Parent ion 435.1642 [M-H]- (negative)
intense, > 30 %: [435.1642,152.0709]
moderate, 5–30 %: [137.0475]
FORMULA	C21H23F3N4O3
SMILES	COc1cccc(NC(=O)N2CCC3CN(c4ccc(C(F)(F)F)cn4)CC32)c1OC
INSTRUMENT	Orbitrap ID-X
COLLISION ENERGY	20% (normalized)
